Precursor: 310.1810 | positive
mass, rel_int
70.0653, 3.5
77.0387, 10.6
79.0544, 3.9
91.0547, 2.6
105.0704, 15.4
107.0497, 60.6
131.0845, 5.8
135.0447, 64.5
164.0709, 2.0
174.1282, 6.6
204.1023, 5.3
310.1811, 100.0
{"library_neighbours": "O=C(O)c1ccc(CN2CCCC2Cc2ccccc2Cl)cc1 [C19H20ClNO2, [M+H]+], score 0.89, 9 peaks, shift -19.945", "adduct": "[M+H]+", "candidate_formulas": "C14H29Cl2N3 (-0.4 ppm), C13H23N7S (+0.5 ppm), C11H25FN5O2P (+2.4 ppm), C20H23NO2 (+2.7 ppm), C15H24ClN5 (+5.5 ppm); 20 CHNOPSFCl formulas within 10 ppm", "formula": "C20H23NO2", "diagnostic_ions": "91.0547 = benzyl/tropylium; 77.0387 = phenyl; 70.0653 = pyrrolinium (proline/pyrrolidine immonium)", "rdbe": "10", "smiles": "Cc1ccc(CC2CCCN2Cc2ccc(C(=O)O)cc2)cc1", "name": "4-({2-[(4-methylphenyl)methyl]pyrrolidin-1-yl}methyl)benzoic acid", "instrument": "Bruker timsTOF Pro 2", "collision_energy": "stepped 20/40/60 eV", "ccs": "174.4"}
